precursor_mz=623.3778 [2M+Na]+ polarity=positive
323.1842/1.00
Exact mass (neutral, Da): 300.1950. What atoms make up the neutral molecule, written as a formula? C17H24N4O. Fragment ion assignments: 323.1842 C17H24N4NaO+. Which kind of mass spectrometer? Bruker timsTOF Pro 2. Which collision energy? 20 eV. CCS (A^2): 246.4.
